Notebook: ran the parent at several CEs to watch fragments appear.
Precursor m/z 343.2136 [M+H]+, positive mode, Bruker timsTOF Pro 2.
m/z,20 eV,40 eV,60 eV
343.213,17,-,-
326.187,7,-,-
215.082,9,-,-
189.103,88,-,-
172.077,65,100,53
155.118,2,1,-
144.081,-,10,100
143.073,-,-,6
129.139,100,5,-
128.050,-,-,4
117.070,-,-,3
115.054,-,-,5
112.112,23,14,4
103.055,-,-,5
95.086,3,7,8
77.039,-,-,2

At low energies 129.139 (C7H17N2+) dominates the spectrum; 144.081 (C10H10N+) does so at high energies.
For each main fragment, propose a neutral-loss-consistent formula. 189.103 C11H13N2O+; 172.077 C11H10NO+; 144.081 C10H10N+; 129.139 C7H17N2+; 112.112 C7H14N+. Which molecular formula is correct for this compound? C19H26N4O2. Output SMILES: Cn1c(=O)c(CNC(=O)NC(CN)C2CCCC2)cc2ccccc21.
